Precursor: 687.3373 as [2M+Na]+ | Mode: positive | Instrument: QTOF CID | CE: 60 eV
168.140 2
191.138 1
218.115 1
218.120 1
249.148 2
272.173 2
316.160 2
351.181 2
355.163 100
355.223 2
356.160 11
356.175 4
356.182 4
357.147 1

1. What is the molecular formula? C18H24N2O4
2. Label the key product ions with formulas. 355.163 C18H24N2NaO4+
3. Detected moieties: amide, lactam, methoxy, benzene ring
4. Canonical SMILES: COc1cccc(C(=O)NC2CCC(=O)NC2C2CCCO2)c1C
